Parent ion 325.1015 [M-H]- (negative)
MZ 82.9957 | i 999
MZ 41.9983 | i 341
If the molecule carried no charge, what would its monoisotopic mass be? 326.1089. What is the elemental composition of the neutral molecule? C18H18N2O2S. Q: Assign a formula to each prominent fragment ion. 82.9957 C4H3S-, 41.9983 CNO-. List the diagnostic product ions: 41.9983 = cyanate. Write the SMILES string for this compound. O=C(Nc1ccc2c(c1)N(C(=O)c1cccs1)CCC2)C1CC1. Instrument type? Orbitrap ID-X. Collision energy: 60% (normalized).
